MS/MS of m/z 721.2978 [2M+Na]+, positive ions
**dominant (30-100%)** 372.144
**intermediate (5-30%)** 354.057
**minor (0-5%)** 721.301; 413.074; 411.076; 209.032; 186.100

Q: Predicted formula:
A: C19H19N5O2
Q: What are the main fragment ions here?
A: 372.144 C19H19N5NaO2+
Q: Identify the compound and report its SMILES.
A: O=C(c1nn(-c2ccccc2)cc1O)N1CCCCC1c1ncccn1
Q: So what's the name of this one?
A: 1-phenyl-3-[2-(pyrimidin-2-yl)piperidine-1-carbonyl]-1H-pyrazol-4-ol
Q: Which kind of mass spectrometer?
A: Bruker timsTOF Pro 2
Q: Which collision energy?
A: 20/40/60 eV combined
Q: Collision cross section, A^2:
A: 265.8
